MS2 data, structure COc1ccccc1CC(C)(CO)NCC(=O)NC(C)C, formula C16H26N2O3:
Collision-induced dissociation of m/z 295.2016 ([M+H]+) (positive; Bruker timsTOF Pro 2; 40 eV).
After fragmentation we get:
91.0546 ... 1000 C7H7+; 93.0704 ... 147 C7H9+; 109.0655 ... 36 C7H9O+; 117.1025 ... 236 C5H13N2O+; 121.0650 ... 821 C8H9O+; 146.0731 ... 25 C10H10O+; 161.0965 ... 57 C11H13O+
